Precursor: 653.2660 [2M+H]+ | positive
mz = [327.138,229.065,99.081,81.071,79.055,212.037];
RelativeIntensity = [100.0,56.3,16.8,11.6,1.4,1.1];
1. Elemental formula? C15H22N2O4S
2. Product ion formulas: 99.081 C6H11O+; 81.071 C6H9+
3. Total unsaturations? 6
4. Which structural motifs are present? amide; sulfonamide; benzene ring
5. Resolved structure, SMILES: CN(C)C(=O)c1cccc(S(=O)(=O)NC2CCCOCC2)c1
6. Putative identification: N,N-dimethyl-3-[(oxepan-4-yl)sulfamoyl]benzamide
7. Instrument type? Bruker timsTOF Pro 2
8. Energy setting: 40 eV
9. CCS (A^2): 236.5
